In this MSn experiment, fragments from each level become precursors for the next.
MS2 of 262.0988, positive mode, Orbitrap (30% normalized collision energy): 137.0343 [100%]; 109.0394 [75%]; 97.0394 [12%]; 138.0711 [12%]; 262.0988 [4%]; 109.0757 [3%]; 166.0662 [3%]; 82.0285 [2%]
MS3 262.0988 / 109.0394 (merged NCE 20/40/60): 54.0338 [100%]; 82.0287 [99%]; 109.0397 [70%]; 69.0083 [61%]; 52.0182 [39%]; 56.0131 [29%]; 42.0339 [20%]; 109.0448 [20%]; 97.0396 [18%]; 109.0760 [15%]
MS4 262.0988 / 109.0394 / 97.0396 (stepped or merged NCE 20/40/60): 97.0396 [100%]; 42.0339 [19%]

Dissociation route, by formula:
C13H13FN3O2+, minus C8H8FNO gives C5H5N2O+, minus C gives C4H5N2O+
Which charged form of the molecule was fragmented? [M+H]+. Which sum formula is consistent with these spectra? C13H12FN3O2. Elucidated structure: Cc1cc(NC(=O)Cn2cccnc2=O)ccc1F.
